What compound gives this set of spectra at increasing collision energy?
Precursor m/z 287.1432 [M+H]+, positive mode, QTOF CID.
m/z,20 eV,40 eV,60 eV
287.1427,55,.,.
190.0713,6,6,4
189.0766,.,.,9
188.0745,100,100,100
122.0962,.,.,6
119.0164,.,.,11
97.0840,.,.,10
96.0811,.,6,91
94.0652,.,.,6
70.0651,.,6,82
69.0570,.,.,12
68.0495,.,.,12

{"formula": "C13H22N2O3S", "smiles": "O=C(C1CCCN1C1CCS(=O)(=O)C1)N1CCCC1"}
